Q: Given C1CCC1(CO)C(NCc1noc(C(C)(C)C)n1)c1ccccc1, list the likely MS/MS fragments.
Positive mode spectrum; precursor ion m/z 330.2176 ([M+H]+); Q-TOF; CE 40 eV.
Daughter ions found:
77.038 : 5 <C6H5+>; 79.054 : 10 <C6H7+>; 91.054 : 100 <C7H7+>; 115.054 : 10 <C9H7+>; 117.070 : 3 <C9H9+>; 128.062 : 10 <C10H8+>; 129.070 : 55 <C10H9+>; 141.070 : 4 <C11H9+>; 142.078 : 18 <C11H10+>; 145.102 : 2 <C11H13+>; 157.102 : 16 <C12H13+>
CCS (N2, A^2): 184.8
